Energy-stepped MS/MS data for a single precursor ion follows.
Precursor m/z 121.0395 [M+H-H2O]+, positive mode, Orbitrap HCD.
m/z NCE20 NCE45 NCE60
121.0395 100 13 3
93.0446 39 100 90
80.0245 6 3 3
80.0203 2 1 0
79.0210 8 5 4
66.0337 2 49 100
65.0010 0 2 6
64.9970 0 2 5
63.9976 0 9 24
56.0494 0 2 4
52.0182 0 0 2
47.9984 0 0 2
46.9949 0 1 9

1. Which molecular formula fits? C6H6N2O2
2. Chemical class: Imidazoles
3. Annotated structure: O=C(O)C=Cc1cnc[nH]1
4. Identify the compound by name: urocanic acid
5. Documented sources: Homo sapiens
